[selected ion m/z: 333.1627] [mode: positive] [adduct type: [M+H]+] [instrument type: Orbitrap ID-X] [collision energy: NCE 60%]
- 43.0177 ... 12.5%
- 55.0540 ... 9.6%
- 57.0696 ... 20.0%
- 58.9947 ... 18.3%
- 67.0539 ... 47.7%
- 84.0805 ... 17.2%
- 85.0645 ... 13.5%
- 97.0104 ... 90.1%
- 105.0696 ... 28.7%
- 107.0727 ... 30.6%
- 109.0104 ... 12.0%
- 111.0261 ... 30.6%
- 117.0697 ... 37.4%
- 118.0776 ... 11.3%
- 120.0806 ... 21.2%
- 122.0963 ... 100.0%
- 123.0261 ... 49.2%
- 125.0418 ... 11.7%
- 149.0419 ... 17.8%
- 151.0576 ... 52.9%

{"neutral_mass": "332.1558", "precursor_ion": "C18H25N2O2S+", "fragments": "151.0576 C9H11S+, 123.0261 C7H7S+, 122.0963 C8H12N+, 97.0104 C5H5S+, 67.0539 C5H7+", "diagnostic_ions": "57.0696 = butyl cation", "formula": "C18H24N2O2S", "rdbe": "8", "groups": "alcohol, urea, benzene ring, thiophene", "smiles": "Cc1ccc(NC(=O)NCCC(CCO)c2cccs2)cc1C"}
